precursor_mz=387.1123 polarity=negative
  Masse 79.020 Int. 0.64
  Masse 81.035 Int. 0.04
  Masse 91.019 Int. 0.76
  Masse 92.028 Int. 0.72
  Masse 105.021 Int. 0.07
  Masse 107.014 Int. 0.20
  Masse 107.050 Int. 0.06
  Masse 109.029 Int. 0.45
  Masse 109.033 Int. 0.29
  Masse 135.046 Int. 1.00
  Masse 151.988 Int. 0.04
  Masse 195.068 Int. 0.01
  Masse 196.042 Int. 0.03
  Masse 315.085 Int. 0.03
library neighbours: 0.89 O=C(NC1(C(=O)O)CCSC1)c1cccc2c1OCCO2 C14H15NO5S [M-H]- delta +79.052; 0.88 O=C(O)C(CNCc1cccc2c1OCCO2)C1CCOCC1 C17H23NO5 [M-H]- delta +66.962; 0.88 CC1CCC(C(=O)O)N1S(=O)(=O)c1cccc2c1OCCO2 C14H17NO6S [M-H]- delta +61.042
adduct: [M-H]-
neutral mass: 388.1190
candidate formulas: C20H21ClN2O4 (+1.5 ppm), C15H30Cl2N2OS2 (+4.9 ppm), C15H27ClF2N2OS2 (-6.6 ppm), C14H28O8S2 (-7.7 ppm), C18H20F4N2OS (-9.5 ppm); 150 CHNOPSFCl formulas within 10 ppm
formula: C20H21ClN2O4
fragments: 135.046 C8H7O2-, 109.029 C6H5O2-, 107.014 C6H3O2-, 91.019 C6H3O-, 79.020 C5H3O-
name: N-[3-chloro-4-(diethylcarbamoyl)phenyl]-2,3-dihydro-1,4-benzodioxine-5-carboxamide
smiles: CCN(CC)C(=O)c1ccc(NC(=O)c2cccc3c2OCCO3)cc1Cl
instrument: Bruker timsTOF Pro 2
collision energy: 60 eV
ccs: 201.7
